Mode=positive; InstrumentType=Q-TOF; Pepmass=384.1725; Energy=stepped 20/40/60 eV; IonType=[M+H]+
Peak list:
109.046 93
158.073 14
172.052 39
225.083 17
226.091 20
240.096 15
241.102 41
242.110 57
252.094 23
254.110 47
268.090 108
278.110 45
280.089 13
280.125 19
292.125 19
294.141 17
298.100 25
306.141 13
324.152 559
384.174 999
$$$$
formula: C21H22FN3O3
smiles: COC(C(=O)Nc1ccc2[nH]c(Cc3ccccc3F)nc2c1)C1CCOC1
